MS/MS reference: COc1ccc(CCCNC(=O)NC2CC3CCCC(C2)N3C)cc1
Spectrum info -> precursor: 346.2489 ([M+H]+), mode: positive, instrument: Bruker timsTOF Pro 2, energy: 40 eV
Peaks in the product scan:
strong (>30%): 181.134 [C10H17N2O+] 138.128 [C9H16N+]
medium (5-30%): 346.249 [C20H32N3O2+] 124.112 [C8H14N+] 112.112 [C7H14N+] 81.070 [C6H9+] 79.055 [C6H7+] 70.066 [C4H8N+]
